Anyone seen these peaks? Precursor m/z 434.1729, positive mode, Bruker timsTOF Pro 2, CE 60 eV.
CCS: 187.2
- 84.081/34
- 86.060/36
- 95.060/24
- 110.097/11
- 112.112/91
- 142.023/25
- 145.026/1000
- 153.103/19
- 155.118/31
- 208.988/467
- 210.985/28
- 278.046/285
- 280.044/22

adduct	[M+H]+
neutral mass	433.1647
formula	C19H26F3N3O3S
smiles	C1CCN(CC(C)NC(=O)C2CCCN2S(=O)(=O)c2ccccc2C(F)(F)F)C1
name	N-[(2S)-1-(pyrrolidin-1-yl)propan-2-yl]-1-[2-(trifluoromethyl)benzenesulfonyl]pyrrolidine-2-carboxamide
